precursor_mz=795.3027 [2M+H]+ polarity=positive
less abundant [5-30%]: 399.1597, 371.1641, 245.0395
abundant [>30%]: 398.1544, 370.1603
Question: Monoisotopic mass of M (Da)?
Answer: 397.1472
Question: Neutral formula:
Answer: C18H24FN3O4S
Question: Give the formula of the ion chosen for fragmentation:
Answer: C36H49F2N6O8S2+
Question: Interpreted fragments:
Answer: 398.1544 C18H25FN3O4S+
Question: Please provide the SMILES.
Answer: c1c(S(N)(=O)=O)ccc(C(=O)N2CCNC(=O)C2CC2CCCCC2)c1F
Question: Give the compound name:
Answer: 4-[2-(cyclohexylmethyl)-3-oxopiperazine-1-carbonyl]-3-fluorobenzene-1-sulfonamide
Question: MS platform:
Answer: Bruker timsTOF Pro 2
Question: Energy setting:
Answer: 40 eV
Question: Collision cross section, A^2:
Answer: 266.2
